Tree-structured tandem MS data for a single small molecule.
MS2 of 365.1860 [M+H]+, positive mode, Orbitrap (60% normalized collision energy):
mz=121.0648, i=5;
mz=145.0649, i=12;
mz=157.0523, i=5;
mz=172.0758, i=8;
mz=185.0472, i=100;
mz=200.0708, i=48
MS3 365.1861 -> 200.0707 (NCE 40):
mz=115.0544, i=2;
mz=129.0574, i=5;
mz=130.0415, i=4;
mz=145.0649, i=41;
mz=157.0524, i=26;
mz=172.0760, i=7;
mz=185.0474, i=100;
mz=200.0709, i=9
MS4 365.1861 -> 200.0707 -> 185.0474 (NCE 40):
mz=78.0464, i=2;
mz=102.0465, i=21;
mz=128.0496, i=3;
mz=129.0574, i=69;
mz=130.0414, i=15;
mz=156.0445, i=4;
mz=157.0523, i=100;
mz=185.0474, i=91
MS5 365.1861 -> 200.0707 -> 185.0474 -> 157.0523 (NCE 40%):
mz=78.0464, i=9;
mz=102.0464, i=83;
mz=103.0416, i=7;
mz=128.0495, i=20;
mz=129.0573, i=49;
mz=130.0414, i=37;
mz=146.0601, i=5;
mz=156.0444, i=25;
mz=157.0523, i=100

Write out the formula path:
C22H25N2O3+ -(C10H15NO)-> C12H10NO2+ -(CH3)-> C11H7NO2+ -(CO)-> C10H7NO+
Give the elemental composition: C22H24N2O3. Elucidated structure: CCOc1ccccc1CCNC(=O)C=Cc1c[nH]c2c(OC)cccc12.
